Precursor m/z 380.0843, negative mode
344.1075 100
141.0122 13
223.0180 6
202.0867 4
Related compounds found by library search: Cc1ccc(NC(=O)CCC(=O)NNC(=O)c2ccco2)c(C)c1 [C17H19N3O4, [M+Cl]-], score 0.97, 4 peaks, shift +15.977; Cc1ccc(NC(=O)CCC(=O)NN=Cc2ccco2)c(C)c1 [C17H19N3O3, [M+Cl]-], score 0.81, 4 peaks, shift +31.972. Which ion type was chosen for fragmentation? [M+Cl]-. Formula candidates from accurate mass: C17H19N3O3S (+0.5 ppm), C15H21F2N3S2 (+1.2 ppm), C16H21ClFNO4 (+1.7 ppm), C14H23ClF3NOS (+2.3 ppm), C13H18F2N5O2P (-5.0 ppm); 37 CHNOPSFCl formulas within 5 ppm. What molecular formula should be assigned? C17H19N3O3S. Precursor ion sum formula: C17H19ClN3O3S-. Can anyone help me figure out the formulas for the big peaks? 344.1075 C17H18N3O3S-, 223.0180 C9H7N2O3S-, 141.0122 C5H5N2OS-. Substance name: N-(3,4-dimethylphenyl)-4-oxo-4-[2-(thien-2-ylcarbonyl)hydrazino]butanamide. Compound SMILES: Cc1ccc(NC(=O)CCC(=O)NNC(=O)c2cccs2)cc1C. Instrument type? Orbitrap ID-X. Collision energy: 20% (normalized).
